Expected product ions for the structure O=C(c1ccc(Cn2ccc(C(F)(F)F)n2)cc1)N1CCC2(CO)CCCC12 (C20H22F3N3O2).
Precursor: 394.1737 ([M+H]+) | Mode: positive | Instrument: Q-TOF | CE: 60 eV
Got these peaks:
253.0588 549
225.0638 592
205.0577 447
178.0470 54
155.0612 494
147.0173 275
118.0424 67
105.0342 528
91.0547 215
89.0391 999
79.0548 121
77.0389 230
CCS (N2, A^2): 197.6
